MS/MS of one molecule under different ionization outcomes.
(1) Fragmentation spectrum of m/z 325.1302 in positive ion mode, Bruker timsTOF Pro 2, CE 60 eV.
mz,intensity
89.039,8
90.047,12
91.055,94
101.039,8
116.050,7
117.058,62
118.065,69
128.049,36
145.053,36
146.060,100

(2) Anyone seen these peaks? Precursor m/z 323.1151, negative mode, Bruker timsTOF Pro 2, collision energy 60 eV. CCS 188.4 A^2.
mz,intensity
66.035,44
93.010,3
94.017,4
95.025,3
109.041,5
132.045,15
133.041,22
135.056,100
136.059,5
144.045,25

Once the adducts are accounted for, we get 324.1229 from 325.1302 as [M+H]+, 324.1224 from 323.1151 as [M-H]-.
{"formula": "C17H16N4O3", "fragments": "from the [M+H]+ precursor, 146.060 C9H8NO+, 128.049 C9H6N+, 118.065 C8H8N+, 117.058 C8H7N+, 91.055 C7H7+", "smiles": "O=C(NCc1ccc2c(c1)CNC2=O)c1cc(=O)[nH]c(C2CC2)n1"}
